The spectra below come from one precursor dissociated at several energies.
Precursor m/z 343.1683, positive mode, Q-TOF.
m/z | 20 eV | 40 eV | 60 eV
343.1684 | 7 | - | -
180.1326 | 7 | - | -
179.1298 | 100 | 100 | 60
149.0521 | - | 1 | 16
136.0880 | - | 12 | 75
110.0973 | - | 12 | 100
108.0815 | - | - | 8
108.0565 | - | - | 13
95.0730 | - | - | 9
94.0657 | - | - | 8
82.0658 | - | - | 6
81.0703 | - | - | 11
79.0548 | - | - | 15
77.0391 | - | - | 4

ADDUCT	[M+H]+
FRAGMENTS	149.0521 C8H6FN2+; 110.0973 C7H12N+; 81.0703 C6H9+; 79.0548 C6H7+
FORMULA	C17H19FN6O
SMILES	Fc1ccccc1-c1noc(CN2CCCC(Cn3cncn3)C2)n1
